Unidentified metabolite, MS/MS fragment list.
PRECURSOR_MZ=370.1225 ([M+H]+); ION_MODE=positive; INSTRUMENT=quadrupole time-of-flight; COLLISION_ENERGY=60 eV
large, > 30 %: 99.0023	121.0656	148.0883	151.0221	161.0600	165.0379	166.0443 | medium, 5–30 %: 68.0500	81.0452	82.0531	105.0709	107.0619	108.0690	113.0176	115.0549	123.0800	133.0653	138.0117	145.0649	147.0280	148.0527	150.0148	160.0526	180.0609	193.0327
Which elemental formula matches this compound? C19H19N3O3S. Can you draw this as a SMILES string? Cc1c(O)ccc2c(CSc3nnc(C4CC4)n3C3CC3)cc(=O)oc12.
